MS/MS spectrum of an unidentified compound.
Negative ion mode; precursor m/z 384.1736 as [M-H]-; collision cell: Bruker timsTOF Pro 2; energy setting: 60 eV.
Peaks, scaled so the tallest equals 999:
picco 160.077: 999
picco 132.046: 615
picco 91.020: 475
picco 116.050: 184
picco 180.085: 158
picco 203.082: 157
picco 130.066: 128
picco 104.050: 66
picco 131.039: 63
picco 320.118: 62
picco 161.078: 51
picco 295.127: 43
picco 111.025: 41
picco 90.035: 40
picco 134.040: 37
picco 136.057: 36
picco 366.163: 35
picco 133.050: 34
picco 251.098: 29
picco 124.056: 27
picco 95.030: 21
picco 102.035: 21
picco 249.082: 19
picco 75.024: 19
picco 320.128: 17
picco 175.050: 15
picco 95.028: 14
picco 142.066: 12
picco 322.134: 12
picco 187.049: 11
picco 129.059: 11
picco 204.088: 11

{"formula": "C21H24FN3O3", "smiles": "CCNC(=O)c1ccc(C)c(NC(=O)c2cc(F)cc(N3CCOCC3)c2)c1"}
